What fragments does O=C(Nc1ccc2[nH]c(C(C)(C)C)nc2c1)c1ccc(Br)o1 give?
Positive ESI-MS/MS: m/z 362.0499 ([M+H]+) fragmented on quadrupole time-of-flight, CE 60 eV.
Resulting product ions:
160.051 39 C8H6N3O+
172.924 35 C5H2BrO2+
200.082 56 C11H10N3O+
332.003 37 C14H11BrN3O2+
346.019 100 C15H13BrN3O2+
